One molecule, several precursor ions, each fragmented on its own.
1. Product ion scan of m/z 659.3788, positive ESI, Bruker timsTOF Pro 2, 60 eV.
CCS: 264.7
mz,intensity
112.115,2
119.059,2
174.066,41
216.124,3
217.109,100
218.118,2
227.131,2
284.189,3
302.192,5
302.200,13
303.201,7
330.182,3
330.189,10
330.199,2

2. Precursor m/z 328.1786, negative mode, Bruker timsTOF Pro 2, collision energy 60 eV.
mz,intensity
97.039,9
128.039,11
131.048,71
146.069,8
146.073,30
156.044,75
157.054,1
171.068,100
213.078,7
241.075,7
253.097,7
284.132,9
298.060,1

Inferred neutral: 329.1858 from 659.3788 as [2M+H]+; 329.1859 from 328.1786 as [M-H]-
FORMULA: C17H23N5O2
FRAGMENTS: from the [2M+H]+ precursor, 302.200 C16H24N5O+, 217.109 C11H13N4O+, 216.124 C11H14N5+, 174.066 C9H8N3O+
SMILES: CC(C)CC1C(=O)NCCN1C(=O)c1cc(-c2ccn(C)c2)[nH]n1
